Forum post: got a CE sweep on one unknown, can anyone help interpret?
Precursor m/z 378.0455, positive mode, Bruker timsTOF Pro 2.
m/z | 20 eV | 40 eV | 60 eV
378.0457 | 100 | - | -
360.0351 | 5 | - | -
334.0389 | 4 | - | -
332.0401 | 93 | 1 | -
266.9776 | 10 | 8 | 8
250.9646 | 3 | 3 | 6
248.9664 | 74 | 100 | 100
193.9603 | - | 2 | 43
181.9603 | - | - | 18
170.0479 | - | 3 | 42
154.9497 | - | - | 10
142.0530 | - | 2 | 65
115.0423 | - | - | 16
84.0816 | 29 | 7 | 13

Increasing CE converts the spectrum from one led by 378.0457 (C16H17BrN3O3+) to one led by 248.9664 (C10H6BrN2O+).
Precursor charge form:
[M+H]+
Provide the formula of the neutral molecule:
C16H16BrN3O3
Structure, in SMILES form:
O=C(O)C1CCCCN1C(=O)c1cn(-c2ccc(Br)cc2)cn1
